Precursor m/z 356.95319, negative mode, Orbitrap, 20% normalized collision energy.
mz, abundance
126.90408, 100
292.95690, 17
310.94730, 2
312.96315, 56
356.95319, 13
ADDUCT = [M-H]-
FORMULA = C12H8FIN2O2
SMILES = O=C(O)c1ccncc1Nc1ccc(I)cc1F
